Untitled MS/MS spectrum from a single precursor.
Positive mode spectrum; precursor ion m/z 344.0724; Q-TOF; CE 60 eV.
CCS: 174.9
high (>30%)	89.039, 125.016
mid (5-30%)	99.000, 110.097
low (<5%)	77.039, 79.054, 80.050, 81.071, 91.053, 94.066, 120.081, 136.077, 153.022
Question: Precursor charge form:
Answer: [M+H]+
Question: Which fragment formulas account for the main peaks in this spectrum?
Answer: 125.016 C7H6Cl+; 110.097 C7H12N+; 89.039 C7H5+; 81.071 C6H9+; 80.050 C5H6N+
Question: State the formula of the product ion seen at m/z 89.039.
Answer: C7H5+
Question: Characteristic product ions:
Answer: 125.016 = chlorobenzyl
Question: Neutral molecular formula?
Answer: C15H18ClNO4S
Question: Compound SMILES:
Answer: Cc1cc(S(=O)(=O)N2CC(C(=O)O)C(C3CC3)C2)ccc1Cl
